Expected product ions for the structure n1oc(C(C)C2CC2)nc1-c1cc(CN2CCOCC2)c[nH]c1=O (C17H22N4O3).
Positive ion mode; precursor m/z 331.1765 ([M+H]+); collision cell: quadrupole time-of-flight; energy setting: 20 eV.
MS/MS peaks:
strong (>30%): 244.109 [C13H14N3O2+]
medium (5-30%): 88.076 [C4H10NO+] 246.123 [C13H16N3O2+] 331.177 [C17H23N4O3+]
weak (<5%): 173.072 [C10H9N2O+] 216.114 [C12H14N3O+]
CCS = 190.6
